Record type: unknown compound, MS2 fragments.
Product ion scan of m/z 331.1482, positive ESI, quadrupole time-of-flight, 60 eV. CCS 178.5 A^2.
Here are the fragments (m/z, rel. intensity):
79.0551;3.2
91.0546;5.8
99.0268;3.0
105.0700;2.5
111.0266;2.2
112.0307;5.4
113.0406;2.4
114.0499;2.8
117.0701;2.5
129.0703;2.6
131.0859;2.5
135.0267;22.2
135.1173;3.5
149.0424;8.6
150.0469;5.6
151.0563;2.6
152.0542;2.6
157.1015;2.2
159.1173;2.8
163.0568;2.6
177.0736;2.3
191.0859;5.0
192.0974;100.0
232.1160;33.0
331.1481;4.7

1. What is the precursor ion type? [M+H]+
2. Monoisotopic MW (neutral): 330.1402
3. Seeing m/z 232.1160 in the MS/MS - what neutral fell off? C4H5NO2
4. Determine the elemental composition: C18H22N2O2S
5. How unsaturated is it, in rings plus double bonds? 9
6. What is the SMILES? O=C1CCC(=O)N1Cc1nc(C23CC4CC(CC(C4)C2)C3)cs1
